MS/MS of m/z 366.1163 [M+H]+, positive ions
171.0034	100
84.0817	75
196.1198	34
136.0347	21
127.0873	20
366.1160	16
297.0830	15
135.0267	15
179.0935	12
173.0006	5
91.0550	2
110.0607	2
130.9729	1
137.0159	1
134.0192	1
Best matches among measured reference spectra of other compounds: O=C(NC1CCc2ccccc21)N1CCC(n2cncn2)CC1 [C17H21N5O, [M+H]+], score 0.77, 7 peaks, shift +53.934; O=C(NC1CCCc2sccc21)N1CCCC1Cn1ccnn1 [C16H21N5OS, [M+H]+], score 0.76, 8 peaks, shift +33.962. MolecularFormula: C16H20ClN5OS. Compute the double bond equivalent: 9. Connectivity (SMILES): O=C(NC1CCCc2sc(Cl)cc21)N1CCCC(n2cncn2)C1. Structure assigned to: N-(2-chloro-4,5,6,7-tetrahydro-1-benzothiophen-4-yl)-3-(1H-1,2,4-triazol-1-yl)piperidine-1-carboxamide. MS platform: Bruker timsTOF Pro 2. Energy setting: stepped 20/40/60 eV. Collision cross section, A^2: 176.4.
